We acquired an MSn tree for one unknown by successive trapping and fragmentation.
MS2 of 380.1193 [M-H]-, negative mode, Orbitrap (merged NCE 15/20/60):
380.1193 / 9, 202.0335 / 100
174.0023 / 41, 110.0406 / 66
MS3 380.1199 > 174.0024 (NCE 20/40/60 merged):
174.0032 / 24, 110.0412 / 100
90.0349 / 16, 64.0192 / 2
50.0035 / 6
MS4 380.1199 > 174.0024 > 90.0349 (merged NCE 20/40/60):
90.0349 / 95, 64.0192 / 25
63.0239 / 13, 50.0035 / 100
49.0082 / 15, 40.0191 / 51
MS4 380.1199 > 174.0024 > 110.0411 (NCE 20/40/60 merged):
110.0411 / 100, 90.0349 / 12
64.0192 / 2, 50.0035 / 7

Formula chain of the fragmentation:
C16H19FN5O3S- -(C7H15FN4O2)-> C9H4NOS- -(C3OS)-> C6H4N-
MolecularFormula: C16H20FN5O3S. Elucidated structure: CCS(=O)(=O)c1cc(F)ccc1NC(=O)NC1CCCn2nc(C)nc21.
